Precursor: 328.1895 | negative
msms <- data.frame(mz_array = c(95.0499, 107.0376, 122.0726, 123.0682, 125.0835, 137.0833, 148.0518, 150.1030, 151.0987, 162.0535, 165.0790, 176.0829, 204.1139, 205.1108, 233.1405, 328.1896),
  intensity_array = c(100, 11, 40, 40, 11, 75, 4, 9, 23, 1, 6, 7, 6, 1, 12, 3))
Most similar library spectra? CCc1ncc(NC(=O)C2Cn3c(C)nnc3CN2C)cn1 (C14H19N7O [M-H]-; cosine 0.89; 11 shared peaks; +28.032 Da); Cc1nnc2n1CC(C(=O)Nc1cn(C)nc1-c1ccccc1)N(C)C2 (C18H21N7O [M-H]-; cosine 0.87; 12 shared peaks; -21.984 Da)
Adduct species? [M-H]-
Formula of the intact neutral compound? C16H23N7O
Fragmentation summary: 233.1405 C12H17N4O-; 151.0987 C7H11N4-; 150.1030 C8H12N3-; 137.0833 C6H9N4-; 125.0835 C5H9N4-; 123.0682 C5H7N4-; 122.0726 C6H8N3-; 107.0376 C4H3N4-
Compound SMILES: CCn1nc(NC(=O)C2Cn3c(C)nnc3CN2C)cc1C1CC1
Which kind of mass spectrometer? Bruker timsTOF Pro 2
Energy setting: 40 eV
CCS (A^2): 187.4
